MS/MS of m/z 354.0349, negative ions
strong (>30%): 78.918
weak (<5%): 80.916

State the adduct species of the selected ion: [M-H]-. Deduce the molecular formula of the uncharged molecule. C15H18BrNO4. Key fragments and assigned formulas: 78.918 Br-. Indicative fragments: 78.918 = bromide. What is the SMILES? CC(C)Oc1cc(Br)cc(C(=O)N2CCC(C(=O)O)C2)c1. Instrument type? Bruker timsTOF Pro 2. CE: 60 eV. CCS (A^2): 176.8.
